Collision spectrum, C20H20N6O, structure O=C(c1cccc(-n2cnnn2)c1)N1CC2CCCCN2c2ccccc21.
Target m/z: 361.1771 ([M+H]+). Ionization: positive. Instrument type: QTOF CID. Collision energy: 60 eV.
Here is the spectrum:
90.034(100) <C6H4N+>
117.046(58)
119.061(6) <C7H7N2+>
131.061(15) <C8H7N2+>
132.069(30) <C8H8N2+>
145.042(15)
145.076(6) <C9H9N2+>
146.084(3) <C9H10N2+>
147.093(4) <C9H11N2+>
158.085(3) <C10H10N2+>
159.093(12) <C10H11N2+>
170.097(3) <C12H12N+>
173.109(6) <C11H13N2+>
186.116(2) <C12H14N2+>
187.124(37) <C12H15N2+>
Collision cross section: 185.8
